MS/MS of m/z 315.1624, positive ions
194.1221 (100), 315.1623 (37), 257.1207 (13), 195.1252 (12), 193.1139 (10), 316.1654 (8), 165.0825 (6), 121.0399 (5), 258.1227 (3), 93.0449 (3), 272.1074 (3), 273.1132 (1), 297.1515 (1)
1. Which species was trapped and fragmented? [M+H]+
2. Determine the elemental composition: C17H19FN4O
3. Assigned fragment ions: 257.1207 C14H14FN4+; 194.1221 C11H15FN2+; 193.1139 C11H14FN2+; 165.0825 C9H10FN2+; 121.0399 C6H5N2O+
4. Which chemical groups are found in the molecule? amide; aniline nitrogen; benzene ring; aryl fluoride
5. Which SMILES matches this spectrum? C(=O)(c1cnc(C)cn1)N1CCN(CCC)c2ccc(F)cc21
6. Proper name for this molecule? 6-fluoro-4-(5-methylpyrazine-2-carbonyl)-1-propyl-1,2,3,4-tetrahydroquinoxaline
7. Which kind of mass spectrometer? Bruker timsTOF Pro 2
8. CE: 20 eV
9. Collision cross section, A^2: 172.2
